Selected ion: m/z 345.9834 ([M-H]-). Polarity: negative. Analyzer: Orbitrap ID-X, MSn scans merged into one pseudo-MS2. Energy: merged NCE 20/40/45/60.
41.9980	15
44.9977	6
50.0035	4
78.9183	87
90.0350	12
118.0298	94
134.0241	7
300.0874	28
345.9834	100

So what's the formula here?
C14H10BrN3O3
Q: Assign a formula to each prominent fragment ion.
134.0241 C7H4NO2-; 118.0298 C7H4NO-; 90.0350 C6H4N-; 78.9183 Br-; 44.9977 CHO2-; 41.9980 CNO-
Lost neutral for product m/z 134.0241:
C7H5BrN2O
Write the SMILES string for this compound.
O=C(NN=Cc1ccc2c(c1)OCO2)c1cncc(Br)c1
